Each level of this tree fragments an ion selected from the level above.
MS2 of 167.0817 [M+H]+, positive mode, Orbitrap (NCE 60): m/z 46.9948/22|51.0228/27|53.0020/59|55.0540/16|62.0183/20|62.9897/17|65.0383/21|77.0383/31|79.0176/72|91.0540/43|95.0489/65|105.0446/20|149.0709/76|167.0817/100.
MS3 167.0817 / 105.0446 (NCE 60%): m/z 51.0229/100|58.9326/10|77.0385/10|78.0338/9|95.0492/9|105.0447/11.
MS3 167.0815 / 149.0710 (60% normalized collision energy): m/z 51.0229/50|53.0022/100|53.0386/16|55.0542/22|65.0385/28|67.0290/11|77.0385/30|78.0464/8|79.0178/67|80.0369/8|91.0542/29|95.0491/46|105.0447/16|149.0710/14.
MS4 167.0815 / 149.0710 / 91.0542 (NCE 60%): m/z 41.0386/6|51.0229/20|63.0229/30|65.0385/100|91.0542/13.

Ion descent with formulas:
C8H11N2O2+, minus C2H6O2 gives C6H5N2+
C8H11N2O2+, minus H2O gives C8H9N2O+, minus CH2N2O gives C7H7+
formula: C8H10N2O2
smiles: O=C(O)c1cc2n(n1)CCCC2
